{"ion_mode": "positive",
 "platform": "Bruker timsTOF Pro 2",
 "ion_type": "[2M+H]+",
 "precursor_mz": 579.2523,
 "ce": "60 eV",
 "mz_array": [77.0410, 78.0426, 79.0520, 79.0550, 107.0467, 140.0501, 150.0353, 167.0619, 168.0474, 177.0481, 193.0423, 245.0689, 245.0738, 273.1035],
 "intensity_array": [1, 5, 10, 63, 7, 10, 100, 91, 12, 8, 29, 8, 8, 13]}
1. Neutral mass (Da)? 289.1227
2. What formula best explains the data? C15H16FN3O2
3. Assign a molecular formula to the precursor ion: C30H33F2N6O4+
4. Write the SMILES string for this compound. NC1CC(C(=O)NCc2noc3ccc(F)cc23)C2CC12
